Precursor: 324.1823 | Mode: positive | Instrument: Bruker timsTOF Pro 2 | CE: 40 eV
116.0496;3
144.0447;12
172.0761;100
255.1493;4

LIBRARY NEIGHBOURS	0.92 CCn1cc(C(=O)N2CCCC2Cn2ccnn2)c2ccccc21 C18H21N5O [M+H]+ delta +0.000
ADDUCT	[M+H]+
CANDIDATE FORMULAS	C18H21N5O (+1.3 ppm), C17H26ClN3O (-4.4 ppm), C13H21F4N5 (+5.3 ppm), C17H25NO5 (+5.4 ppm), C15H25N5OS (-9.2 ppm); 22 CHNOPSFCl formulas within 10 ppm
FORMULA	C18H21N5O
SMILES	CCn1cc(C(=O)N2CCCC2Cn2cncn2)c2ccccc21
